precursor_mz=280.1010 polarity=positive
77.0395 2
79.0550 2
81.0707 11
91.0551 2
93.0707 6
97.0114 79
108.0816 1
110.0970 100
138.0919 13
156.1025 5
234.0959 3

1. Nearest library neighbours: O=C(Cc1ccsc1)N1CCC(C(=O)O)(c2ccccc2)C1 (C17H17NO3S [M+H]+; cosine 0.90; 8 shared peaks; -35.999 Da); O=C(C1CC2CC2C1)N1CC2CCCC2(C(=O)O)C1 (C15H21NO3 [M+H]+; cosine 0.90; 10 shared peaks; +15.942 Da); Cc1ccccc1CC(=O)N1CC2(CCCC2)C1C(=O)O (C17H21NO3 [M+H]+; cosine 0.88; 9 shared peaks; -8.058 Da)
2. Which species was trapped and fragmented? [M+H]+
3. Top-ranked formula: C14H17NO3S
4. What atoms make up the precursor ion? C14H18NO3S+
5. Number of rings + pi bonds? 7
6. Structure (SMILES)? C1C2CCCC2(C(=O)O)CN1C(=O)Cc1ccsc1
7. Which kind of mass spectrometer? Bruker timsTOF Pro 2
8. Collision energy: 40 eV
9. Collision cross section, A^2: 162.9
